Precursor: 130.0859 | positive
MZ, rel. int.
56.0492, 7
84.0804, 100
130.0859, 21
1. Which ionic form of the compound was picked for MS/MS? [M+H]+
2. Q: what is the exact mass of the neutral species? 129.0790
3. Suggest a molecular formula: C6H11NO2
4. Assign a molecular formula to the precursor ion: C6H12NO2+
5. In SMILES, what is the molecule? C1(C(=O)O)(N(C)C)CC1
6. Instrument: Orbitrap ID-X
7. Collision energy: NCE 20%
